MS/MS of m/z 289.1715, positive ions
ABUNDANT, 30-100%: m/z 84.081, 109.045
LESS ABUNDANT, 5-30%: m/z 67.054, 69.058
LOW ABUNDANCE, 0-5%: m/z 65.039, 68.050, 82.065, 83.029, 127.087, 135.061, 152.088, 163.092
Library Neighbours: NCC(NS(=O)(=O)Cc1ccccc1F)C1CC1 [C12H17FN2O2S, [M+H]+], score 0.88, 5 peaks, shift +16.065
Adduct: [M+H-H2O]+
Neutral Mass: 306.1744
Formula: C17H23FN2O2
Fragments: 109.045 C7H6F+; 84.081 C5H10N+; 67.054 C5H7+
Groups: alcohol; urea; benzene ring; aryl fluoride
Smiles: O=C(NCC(O)C1CC1)NCC1(c2ccc(F)cc2)CCC1
Instrument: Bruker timsTOF Pro 2
Collision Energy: 40 eV
Ccs: 166.1
